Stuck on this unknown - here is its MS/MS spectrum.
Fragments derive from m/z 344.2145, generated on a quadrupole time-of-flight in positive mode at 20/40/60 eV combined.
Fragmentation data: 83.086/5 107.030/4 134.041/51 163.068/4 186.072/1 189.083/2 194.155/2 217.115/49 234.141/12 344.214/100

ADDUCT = [M+H]+
NEUTRAL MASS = 343.2060
PRECURSOR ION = C20H27FN3O+
FRAGMENTS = 234.141 C13H17FN3+; 217.115 C13H14FN2+; 134.041 C8H5FN+
FORMULA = C20H26FN3O
RDBE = 9
GROUPS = amide, tertiary amine, nitrile, benzene ring, piperidine, aryl fluoride
SMILES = N#Cc1cc(F)ccc1CN1CCC(NC(=O)CC2CCCC2)CC1
